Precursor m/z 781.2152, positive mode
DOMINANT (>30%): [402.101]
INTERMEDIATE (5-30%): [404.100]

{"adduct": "[2M+Na]+", "formula": "C18H22ClN3O2S", "instrument": "Bruker timsTOF Pro 2", "collision_energy": "stepped 20/40/60 eV", "ccs": "250.7"}
